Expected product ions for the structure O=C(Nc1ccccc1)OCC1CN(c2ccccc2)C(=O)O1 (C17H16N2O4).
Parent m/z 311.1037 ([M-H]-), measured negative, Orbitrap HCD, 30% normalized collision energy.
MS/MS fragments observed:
STRONG (over 30%) | 118.0659 [C8H8N-]
MEDIUM (5 to 30%) | 148.0765 [C9H10NO-], 106.0658 [C7H8N-], 223.1242 [C15H15N2-], 43.0184 [C2H3O-]
WEAK (up to 5%) | 41.0028 [C2HO-], 92.0501 [C6H6N-]
